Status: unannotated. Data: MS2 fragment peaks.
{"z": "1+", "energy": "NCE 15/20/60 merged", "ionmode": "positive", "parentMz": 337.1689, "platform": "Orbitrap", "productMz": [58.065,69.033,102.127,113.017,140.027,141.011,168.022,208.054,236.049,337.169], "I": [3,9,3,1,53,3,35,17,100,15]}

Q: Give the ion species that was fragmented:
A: [M+H]+
Q: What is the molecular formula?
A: C16H24N4O2S
Q: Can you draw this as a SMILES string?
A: C(Sc1ccc(NC(=O)C2CC2)nn1)C(=O)N(C(C)C)C(C)C
